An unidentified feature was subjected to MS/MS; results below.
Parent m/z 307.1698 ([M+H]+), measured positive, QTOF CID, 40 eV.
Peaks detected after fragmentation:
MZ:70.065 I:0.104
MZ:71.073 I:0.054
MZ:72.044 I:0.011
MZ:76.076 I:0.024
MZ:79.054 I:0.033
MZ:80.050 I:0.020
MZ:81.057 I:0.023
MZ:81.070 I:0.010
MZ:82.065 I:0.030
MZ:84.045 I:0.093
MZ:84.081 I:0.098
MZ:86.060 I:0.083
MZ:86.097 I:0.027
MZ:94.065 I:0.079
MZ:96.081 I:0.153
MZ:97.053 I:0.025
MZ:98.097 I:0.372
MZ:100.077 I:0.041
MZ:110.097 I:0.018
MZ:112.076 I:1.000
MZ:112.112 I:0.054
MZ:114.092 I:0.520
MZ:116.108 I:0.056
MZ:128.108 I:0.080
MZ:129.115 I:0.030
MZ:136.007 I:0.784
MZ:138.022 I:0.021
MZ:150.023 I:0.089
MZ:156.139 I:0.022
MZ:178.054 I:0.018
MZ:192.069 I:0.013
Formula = C13H26N2O4S
Smiles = O=S(=O)(N1CC(C)OC(C)C1)N1CCOC(C(C)C)C1
